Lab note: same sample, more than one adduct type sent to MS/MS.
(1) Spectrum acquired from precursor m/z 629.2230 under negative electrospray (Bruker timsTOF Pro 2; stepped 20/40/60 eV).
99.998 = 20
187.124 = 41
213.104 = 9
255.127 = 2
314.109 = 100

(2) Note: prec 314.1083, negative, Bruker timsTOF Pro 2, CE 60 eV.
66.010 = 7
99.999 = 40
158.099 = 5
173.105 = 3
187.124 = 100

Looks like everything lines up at 315.1151 from 629.2230 as [2M-H]-, 315.1156 from 314.1083 as [M-H]- neutral.
1. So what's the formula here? C15H17N5OS
2. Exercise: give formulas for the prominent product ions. from the [2M-H]- precursor, 314.109 C15H16N5OS-, 213.104 C13H13N2O-, 187.124 C12H15N2-, 99.998 C2H2N3S-
3. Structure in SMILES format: CCc1cccc2c(CCNC(=O)Nc3nncs3)c[nH]c12
